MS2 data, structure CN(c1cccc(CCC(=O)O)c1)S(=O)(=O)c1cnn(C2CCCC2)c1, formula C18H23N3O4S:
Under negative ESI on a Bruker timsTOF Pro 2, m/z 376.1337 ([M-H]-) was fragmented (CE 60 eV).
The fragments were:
135.093:100[C8H11N2-] 132.082:35[C9H10N-] 107.074:32[C7H9N-] 105.059:23[C7H7N-] 129.984:14[C3H2N2O2S-] 102.973:10 199.054:6[C8H11N2O2S-] 133.089:6[C9H11N-] 101.965:5 235.054:5[C11H11N2O2S-] 105.046:4[C6H5N2-] 144.081:4[C10H10N-] 108.081:4[C7H10N-] 171.092:3 82.017:2 190.015:2
Collision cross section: 184.9
